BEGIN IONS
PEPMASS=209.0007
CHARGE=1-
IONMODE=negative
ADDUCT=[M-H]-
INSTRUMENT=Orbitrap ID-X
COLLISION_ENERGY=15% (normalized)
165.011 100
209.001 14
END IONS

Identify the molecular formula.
C10H7ClO3
What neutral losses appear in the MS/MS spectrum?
CO2 (carbon dioxide) to 165.011
Proposed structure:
O1CC(C(=O)O)=Cc2cc(Cl)ccc21
So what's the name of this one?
6-Chloro-2H-chromene-3-carboxylic acid
